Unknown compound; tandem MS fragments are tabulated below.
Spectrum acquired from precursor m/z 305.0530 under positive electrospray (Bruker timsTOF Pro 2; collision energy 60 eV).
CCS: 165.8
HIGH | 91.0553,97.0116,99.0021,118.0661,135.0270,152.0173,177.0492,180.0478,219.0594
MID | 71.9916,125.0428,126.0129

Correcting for [M+H]+, the parent compound comes out at 305.0530 - 1.0073 = 304.0457 Da.
Note: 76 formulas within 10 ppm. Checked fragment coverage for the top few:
C13H12N4OS2 +1.5 ppm, 95%
C10H13FN4O2S2 -2.2 ppm, 95%
C12H14ClFN2O2S +2.9 ppm, 95%
C8H7F3N8S -3.0 ppm, 95%
C11H17N2O2PS2 -3.9 ppm, 90%
Tied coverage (C13H12N4OS2 / C8H7F3N8S). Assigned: C13H12N4OS2 | +1.5 ppm | RDBE 10
Peak-by-peak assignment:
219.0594 C11H11N2OS+, loss of C2H2N2S
177.0492 C9H9N2S+, loss of C4H4N2OS
99.0021 C3H3N2S+, loss of C10H10N2OS
Substructure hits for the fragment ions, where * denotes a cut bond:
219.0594 *Cc1nc2sc3c(c2c(=O)[nH]1)CCCC3
99.0021 *Cc1cnsn1
Assigned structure O=c1[nH]c(Cc2cnsn2)nc2sc3c(c12)CCCC3; molecular formula C13H12N4OS2.
